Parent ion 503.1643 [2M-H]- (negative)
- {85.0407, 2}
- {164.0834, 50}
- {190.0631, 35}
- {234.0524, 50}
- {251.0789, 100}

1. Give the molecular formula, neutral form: C10H12N4O4
2. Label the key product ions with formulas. 251.0789 C10H11N4O4-; 234.0524 C10H8N3O4-; 190.0631 C9H8N3O2-; 164.0834 C8H10N3O-
3. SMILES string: c1(C(=O)O)cccc(C(=O)NCCNC(N)=O)n1
4. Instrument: Bruker timsTOF Pro 2
5. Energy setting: 20/40/60 eV combined
6. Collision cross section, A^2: 209.9
